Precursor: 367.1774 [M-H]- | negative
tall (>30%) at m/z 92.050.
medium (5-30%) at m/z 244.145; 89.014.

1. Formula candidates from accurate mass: C20H24N4O3 (-0.4 ppm), C13H29N4O6P (+6.0 ppm), C23H28O2S (+10.0 ppm); 60 CHNOPSFCl formulas within 10 ppm
2. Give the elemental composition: C20H24N4O3
3. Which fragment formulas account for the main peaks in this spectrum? 244.145 C14H18N3O-; 92.050 C6H6N-; 89.014 C5HN2-
4. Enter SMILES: c1(C(=O)NC(Cc2ccncc2)C(=O)O)ccc(N2CCCCCC2)nc1
5. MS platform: Bruker timsTOF Pro 2
6. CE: 60 eV
7. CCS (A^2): 216.1
